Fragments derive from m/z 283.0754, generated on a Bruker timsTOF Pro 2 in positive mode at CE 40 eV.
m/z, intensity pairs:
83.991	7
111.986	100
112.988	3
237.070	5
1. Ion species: [M+H]+
2. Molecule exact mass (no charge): 282.0674
3. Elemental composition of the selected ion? C12H15N2O4S+
4. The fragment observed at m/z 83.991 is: C3H2NS+
5. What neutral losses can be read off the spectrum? CH2O2 (formic acid (or H2O + CO)) to 237.070
6. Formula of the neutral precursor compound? C12H14N2O4S
7. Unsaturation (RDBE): 7
8. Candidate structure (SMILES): O=C(c1cscn1)N1CC2COCCC2(C(=O)O)C1
